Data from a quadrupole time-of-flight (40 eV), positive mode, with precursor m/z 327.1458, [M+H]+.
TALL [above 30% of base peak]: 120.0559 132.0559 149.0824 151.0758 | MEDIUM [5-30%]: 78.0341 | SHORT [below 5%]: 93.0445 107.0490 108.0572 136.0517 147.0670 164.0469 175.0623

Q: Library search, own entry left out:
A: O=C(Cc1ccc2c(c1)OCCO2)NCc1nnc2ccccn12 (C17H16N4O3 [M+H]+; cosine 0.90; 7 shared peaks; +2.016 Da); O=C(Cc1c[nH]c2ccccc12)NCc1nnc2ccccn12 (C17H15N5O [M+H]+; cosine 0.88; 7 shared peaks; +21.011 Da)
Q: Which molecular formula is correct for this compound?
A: C17H18N4O3
Q: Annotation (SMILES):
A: c1(CNC(=O)Cc2ccc(OC)c(OC)c2)nnc2ccccn12
